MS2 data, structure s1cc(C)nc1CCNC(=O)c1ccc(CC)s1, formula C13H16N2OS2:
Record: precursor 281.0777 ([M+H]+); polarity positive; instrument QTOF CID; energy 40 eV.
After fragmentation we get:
Masse 73.0108 Int. 5
Masse 96.0033 Int. 4
Masse 111.0267 Int. 5
Masse 123.9983 Int. 10
Masse 126.0380 Int. 74
Masse 128.0341 Int. 4
Masse 139.0220 Int. 100
Masse 141.0187 Int. 5
CCS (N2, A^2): 164.4
